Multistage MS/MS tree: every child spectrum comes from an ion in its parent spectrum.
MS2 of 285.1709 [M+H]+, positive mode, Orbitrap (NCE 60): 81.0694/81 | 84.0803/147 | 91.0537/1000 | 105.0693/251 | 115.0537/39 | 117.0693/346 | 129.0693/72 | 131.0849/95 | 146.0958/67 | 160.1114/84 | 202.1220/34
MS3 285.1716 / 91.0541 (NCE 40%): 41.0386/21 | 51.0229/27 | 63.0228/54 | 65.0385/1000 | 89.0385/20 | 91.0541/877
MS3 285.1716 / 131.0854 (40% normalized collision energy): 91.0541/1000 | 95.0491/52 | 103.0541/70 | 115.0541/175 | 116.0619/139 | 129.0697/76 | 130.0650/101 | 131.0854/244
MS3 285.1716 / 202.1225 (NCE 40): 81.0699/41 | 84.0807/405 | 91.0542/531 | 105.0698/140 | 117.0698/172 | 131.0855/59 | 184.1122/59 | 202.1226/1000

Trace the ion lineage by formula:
C16H21N4O+, minus C9H14N4O gives C7H7+
C16H21N4O+, minus C6H10N4O gives C10H11+
C16H21N4O+, minus C3H5N3 gives C13H16NO+
{"formula": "C16H20N4O", "smiles": "Cn1nncc1C(=O)N1CCCC(C)(c2ccccc2)C1", "name": "3-methyl-1-(1-methyl-1H-1,2,3-triazole-5-carbonyl)-3-phenylpiperidine"}
